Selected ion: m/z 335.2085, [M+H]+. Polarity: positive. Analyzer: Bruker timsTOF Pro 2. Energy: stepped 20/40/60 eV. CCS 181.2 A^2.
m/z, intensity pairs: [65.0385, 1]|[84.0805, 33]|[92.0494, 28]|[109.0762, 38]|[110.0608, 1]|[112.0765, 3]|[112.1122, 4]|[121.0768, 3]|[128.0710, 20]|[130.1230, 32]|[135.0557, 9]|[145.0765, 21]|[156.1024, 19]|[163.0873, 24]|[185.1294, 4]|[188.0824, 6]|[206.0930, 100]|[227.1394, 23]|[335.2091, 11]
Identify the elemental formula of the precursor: C17H27N4O3+. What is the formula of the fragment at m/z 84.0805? C5H10N+. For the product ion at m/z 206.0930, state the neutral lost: C7H15NO. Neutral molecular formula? C17H26N4O3. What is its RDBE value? 7. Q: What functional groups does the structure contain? amide; urea; pyridine; piperidine. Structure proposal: CCOC1CCCN(C(=O)NCCC(=O)Nc2ccc(C)cn2)C1.
